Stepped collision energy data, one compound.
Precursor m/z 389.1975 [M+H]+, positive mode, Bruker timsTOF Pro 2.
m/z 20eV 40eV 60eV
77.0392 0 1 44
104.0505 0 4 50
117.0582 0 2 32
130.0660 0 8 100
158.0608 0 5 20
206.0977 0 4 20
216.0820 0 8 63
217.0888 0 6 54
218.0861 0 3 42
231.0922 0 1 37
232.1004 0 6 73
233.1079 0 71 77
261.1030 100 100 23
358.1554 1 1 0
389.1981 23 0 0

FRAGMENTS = 261.1030 C17H13N2O+; 233.1079 C16H13N2+; 232.1004 C16H12N2+; 231.0922 C16H11N2+; 218.0861 C15H10N2+; 217.0888 C16H11N+; 216.0820 C16H10N+; 77.0392 C6H5+
FORMULA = C23H24N4O2
SMILES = CN1CC(NC(=O)c2cn(-c3ccccc3)nc2-c2ccccc2C)CCC1=O
NAME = N-(1-methyl-6-oxopiperidin-3-yl)-3-(2-methylphenyl)-1-phenyl-1H-pyrazole-4-carboxamide
